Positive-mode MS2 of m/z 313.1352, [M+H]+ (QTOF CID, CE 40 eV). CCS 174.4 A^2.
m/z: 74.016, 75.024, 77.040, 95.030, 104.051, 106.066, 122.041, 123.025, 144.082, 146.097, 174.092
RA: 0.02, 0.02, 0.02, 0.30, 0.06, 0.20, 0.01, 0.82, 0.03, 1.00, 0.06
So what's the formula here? C18H17FN2O2
Formula, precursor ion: C18H18FN2O2+
What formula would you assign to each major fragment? 123.025 C7H4FO+; 95.030 C6H4F+
Write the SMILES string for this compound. O=C(NC1CCCN(c2ccccc2)C1=O)c1cccc(F)c1
